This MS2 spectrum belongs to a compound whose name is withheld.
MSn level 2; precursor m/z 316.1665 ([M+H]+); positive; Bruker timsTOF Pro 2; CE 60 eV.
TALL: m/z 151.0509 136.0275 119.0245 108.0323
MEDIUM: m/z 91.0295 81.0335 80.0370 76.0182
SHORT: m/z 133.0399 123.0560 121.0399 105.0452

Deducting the [M+H]+ adduct from the precursor gives 316.1665 - 1.0073 = 315.1592 Da.
The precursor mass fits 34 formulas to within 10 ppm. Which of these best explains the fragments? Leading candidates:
C14H22FN3O4 -0.7 ppm, 79%
C17H21N3O3 +3.0 ppm, 100%
C11H22N7O2P +6.2 ppm, 100%
C14H25N3O3S -7.7 ppm, 79%
C10H18FN9O2 +7.9 ppm, 100%
Rather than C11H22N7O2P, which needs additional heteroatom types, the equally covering C17H21N3O3 is selected (+3.0 ppm, RDBE 9).
Taking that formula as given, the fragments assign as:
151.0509 C7H7N2O2+, loss of C10H15NO
136.0275 C6H4N2O2+, loss of C11H18NO
119.0245 C6H3N2O+, loss of C11H19NO2
108.0323 C5H4N2O+, loss of C12H18NO2
91.0295 C5H3N2+, loss of C12H19NO3
81.0335 C5H5O+, loss of C12H17N3O2
80.0370 C4H4N2+, loss of C13H18NO3
76.0182 C5H2N+, loss of C12H20N2O3
Pieces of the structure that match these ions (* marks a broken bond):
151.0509 *C(=O)Nc1ccc(OC)nc1
136.0275 *Oc1ccc(NC(*)=O)cn1
119.0245 *C(=O)Nc1ccc(*)nc1
108.0323 *Nc1ccc(O*)nc1
Annotation: c1(NC(=O)N(Cc2ccco2)C2CCCC2)ccc(OC)nc1, C17H21N3O3
